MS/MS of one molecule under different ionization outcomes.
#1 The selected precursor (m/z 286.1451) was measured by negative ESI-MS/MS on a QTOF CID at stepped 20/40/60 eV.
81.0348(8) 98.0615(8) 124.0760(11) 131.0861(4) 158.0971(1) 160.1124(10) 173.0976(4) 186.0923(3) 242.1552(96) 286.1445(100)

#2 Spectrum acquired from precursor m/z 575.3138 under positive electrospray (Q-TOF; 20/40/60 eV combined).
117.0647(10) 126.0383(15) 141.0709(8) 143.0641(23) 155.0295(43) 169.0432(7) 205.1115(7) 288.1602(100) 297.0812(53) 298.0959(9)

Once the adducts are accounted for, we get 287.1524 from 286.1451 as [M-H]-, 287.1533 from 575.3138 as [2M+H]+.
1. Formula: C17H21NO3
2. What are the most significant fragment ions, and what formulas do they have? from the [M-H]- precursor, 242.1552 C16H20NO-; 160.1124 C11H14N-; 124.0760 C7H10NO-; 98.0615 C5H8NO-; 81.0348 C5H5O-
3. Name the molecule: 2-[1-(2-cyclopropylacetyl)piperidin-4-yl]benzoic acid
4. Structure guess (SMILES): O=C(O)c1ccccc1C1CCN(C(=O)CC2CC2)CC1
